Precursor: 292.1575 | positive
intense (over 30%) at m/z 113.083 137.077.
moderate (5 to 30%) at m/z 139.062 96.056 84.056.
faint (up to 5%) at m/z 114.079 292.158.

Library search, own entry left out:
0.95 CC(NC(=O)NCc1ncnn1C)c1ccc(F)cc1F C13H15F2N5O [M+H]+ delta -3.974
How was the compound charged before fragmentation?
[M+H]+
Which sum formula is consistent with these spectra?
C14H18FN5O
Which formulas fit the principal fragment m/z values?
139.062 C5H7N4O+; 137.077 C9H10F+; 113.083 C4H9N4+
Suggested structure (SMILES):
c1nc(CNC(=O)NCc2cc(C)c(F)c(C)c2)n(C)n1
Instrument:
Bruker timsTOF Pro 2
CE:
20 eV
CCS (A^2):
170.6
